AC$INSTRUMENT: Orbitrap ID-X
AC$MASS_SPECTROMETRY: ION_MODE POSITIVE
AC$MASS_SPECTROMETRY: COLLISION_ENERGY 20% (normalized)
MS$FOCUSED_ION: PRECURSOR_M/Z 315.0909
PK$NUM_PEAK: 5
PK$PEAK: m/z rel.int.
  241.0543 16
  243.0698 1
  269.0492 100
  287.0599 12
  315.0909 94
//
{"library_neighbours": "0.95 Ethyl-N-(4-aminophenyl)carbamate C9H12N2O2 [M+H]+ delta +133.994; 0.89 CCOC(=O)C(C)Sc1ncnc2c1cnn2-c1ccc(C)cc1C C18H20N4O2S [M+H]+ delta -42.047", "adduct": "[M+H]+", "neutral_mass": "314.0837", "formula": "C15H14N4O2S", "groups": "ester, thioether, benzene ring, pyrazole, pyrimidine", "smiles": "CCOC(=O)CSc1ncnc2c1cnn2-c1ccccc1"}
